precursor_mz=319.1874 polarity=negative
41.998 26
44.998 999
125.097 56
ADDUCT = [M+HCOO]-
NEUTRAL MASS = 274.1893
CANDIDATE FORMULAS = C13H26N2O4 (-0.2 ppm), C14H27FN2S (+4.7 ppm)
FORMULA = C13H26N2O4
FRAGMENTS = 125.097 C8H13O-
DIAGNOSTIC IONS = 41.998 = cyanate
SMILES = C(=O)(CCCCCCCC(=O)NCCO)NCCO
NAME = Adelmidrol
INSTRUMENT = Orbitrap ID-X
COLLISION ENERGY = NCE 60
